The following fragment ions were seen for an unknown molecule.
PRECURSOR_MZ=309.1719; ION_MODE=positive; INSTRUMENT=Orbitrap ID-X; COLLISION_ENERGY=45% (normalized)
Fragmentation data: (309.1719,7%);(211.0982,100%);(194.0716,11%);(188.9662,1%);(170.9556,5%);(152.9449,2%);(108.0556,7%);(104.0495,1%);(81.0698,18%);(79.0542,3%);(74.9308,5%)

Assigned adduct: [M+H]+. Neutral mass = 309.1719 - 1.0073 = 308.1646 Da.
Got 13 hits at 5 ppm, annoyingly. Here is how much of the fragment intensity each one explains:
C18H20N4O +3.0 ppm, 91%
C14H25FO6 +3.6 ppm, 76%
C8H18F2N10O +4.3 ppm, 90%
Candidate C18H20N4O preferred (+3.0 ppm, RDBE 11); candidates such as C8H18F2N10O achieve the same coverage only with more heteroatom kinds.
Major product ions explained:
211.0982 C12H11N4+, loss of C6H10O
194.0716 C12H8N3+, loss of C6H13NO
81.0698 C6H9+, loss of C12H12N4O
Suggested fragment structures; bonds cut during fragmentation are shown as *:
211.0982 *Nc1nc(-c2ccccc2)nc2[nH]ccc12
194.0716 *c1nc(-c2ccccc2)nc2[nH]ccc12
81.0698 *C1CCC(*)CC1
What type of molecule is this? Organoheterocyclic compounds > Pyrrolopyrimidines > Pyrrolo2,3-dpyrimidines
Confirmed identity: Derenofylline, C18H20N4O, OC1CCC(Nc2nc(-c3ccccc3)nc3[nH]ccc23)CC1
